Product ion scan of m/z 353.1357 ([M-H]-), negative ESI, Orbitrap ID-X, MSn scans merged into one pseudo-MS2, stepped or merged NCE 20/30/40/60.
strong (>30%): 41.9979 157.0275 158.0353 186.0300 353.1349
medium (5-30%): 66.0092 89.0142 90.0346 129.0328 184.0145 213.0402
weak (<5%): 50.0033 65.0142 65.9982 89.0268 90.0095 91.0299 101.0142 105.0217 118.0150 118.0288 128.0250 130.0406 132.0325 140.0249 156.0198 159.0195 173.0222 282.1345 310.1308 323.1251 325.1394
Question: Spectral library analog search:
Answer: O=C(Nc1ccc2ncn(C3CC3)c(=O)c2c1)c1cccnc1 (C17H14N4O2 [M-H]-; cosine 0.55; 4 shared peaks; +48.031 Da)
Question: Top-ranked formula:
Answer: C17H18N6O3
Question: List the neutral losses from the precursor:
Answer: CH2O (formaldehyde) to 323.1251
Question: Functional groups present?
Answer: aniline nitrogen, benzene ring, piperidine
Question: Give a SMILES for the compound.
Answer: CC1CCCN(c2nc3nonc3nc2Nc2ccc3c(c2)OCO3)C1
